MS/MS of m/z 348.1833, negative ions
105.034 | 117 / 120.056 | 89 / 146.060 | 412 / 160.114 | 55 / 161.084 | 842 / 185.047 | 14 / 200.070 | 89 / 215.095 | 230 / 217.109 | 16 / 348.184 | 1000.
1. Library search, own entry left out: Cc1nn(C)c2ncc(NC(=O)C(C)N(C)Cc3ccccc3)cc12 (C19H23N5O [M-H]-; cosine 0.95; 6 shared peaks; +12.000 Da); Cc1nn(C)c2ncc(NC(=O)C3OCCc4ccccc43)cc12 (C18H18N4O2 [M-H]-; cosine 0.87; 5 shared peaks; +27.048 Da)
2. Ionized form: [M-H]-
3. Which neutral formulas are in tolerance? C12H25ClFN9 (+0.1 ppm), C20H23N5O (+0.9 ppm), C17H32FNOS2 (-1.0 ppm), C9H26ClF2N9O (-3.2 ppm), C15H29FN3O3P (-7.1 ppm); 31 CHNOPSFCl formulas within 10 ppm
4. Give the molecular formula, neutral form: C20H23N5O
5. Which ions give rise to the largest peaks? 215.095 C11H11N4O-; 200.070 C10H8N4O-; 161.084 C8H9N4-
6. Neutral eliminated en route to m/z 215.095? C9H11N
7. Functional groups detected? amide; tertiary amine; benzene ring; pyridine; pyrazole
8. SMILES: Cc1nn(C)c2ncc(NC(=O)C(C)N3CCc4ccccc4C3)cc12
9. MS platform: Bruker timsTOF Pro 2
10. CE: 20/40/60 eV combined
11. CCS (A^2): 195.6
